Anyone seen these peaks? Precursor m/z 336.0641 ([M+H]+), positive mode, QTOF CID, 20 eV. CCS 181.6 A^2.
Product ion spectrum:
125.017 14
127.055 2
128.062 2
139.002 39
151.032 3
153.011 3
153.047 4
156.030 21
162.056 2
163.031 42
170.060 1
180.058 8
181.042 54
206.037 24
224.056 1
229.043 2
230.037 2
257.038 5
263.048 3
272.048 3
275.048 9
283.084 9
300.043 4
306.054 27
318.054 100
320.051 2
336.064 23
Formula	C16H14ClNO5
Smiles	O=C(O)c1coc(C(=O)NC2CCOC2c2ccc(Cl)cc2)c1
